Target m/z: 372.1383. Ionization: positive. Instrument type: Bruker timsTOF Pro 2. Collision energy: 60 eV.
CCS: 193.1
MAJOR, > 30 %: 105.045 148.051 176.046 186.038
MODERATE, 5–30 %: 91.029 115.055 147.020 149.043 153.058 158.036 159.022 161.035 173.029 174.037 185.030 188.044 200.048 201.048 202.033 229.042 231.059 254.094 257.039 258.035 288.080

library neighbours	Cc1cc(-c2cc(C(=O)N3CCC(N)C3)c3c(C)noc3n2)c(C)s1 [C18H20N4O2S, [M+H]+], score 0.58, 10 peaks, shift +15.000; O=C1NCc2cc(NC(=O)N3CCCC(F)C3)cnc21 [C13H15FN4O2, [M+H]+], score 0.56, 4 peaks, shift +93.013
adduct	[M+H]+
formula	C19H21N3O3S
smiles	Cc1cc(-c2cc(C(=O)NCC3CCCO3)c3c(C)noc3n2)c(C)s1
name	6-(2,5-dimethylthiophen-3-yl)-3-methyl-N-[(oxolan-2-yl)methyl]-[1,2]oxazolo[5,4-b]pyridine-4-carboxamide
